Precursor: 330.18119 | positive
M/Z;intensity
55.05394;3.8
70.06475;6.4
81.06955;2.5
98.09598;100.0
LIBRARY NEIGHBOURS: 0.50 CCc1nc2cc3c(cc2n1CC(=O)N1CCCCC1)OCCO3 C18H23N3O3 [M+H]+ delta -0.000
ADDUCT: [M+H]+
FORMULA: C18H23N3O3
SMILES: c1(NC(=O)CN2CCCCC2)c(C(=O)OCC)[nH]c2ccccc12
NAME: 3-(2-Piperidin-1-yl-acetylamino)-1H-indole-2-carboxylic acid ethyl ester
INSTRUMENT: Orbitrap ID-X
COLLISION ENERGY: NCE 60
